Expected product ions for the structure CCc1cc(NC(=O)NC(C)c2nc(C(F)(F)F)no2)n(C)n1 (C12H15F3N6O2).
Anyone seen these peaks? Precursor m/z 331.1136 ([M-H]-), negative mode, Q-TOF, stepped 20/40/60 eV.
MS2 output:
• pk 85.0405 57
• pk 109.0646 38
• pk 111.0194 48
• pk 124.0884 100
• pk 163.0128 16
• pk 180.0391 40
• pk 193.1096 19
• pk 206.0186 17
